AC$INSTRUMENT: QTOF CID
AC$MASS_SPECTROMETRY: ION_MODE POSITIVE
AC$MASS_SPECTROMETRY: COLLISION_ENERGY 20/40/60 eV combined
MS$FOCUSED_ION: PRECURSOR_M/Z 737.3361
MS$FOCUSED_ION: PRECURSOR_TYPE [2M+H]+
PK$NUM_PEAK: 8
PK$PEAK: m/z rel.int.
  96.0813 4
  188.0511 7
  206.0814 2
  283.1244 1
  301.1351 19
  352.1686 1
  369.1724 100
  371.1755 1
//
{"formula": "C20H21FN4O2", "fragments": "369.1724 C20H22FN4O2+, 301.1351 C17H18FN2O2+, 188.0511 C11H7FNO+, 96.0813 C6H10N+", "smiles": "O=C(NC1CC(Cn2ccnc2)CC1O)c1c[nH]cc1-c1ccc(F)cc1"}
